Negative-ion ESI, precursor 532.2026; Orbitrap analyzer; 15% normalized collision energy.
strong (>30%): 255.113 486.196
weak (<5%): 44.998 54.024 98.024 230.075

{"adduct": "[M+HCOO]-", "neutral_mass": "487.2042", "precursor_ion": "C28H30N5O4S-", "fragments": "486.196 C27H28N5O2S-, 230.075 C12H12N3S-", "neutral_losses": "CH2O2 (formic acid from the adduct) to 486.196", "formula": "C27H29N5O2S", "rdbe": "16", "groups": "amide; thioether; benzene ring; indole; pyrazole", "smiles": "Cc1ccc2[nH]cc(CCNC(=O)CCC(=O)N3CCSc4c3c(C)nn4-c3ccccc3)c2c1"}
